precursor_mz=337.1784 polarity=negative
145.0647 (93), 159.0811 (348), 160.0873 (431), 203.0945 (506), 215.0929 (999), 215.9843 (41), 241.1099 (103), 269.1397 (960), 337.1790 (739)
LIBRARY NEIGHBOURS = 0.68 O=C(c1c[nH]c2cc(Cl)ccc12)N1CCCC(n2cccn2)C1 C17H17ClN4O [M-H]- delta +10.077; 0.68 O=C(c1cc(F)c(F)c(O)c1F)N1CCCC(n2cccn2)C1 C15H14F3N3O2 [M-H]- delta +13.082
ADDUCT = [M-H]-
FORMULA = C18H22N6O
SMILES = CN(C)c1nc2cc(C(=O)N3CCCCC3c3cc[nH]n3)ccc2[nH]1
INSTRUMENT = Bruker timsTOF Pro 2
COLLISION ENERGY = 40 eV
CCS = 206.6
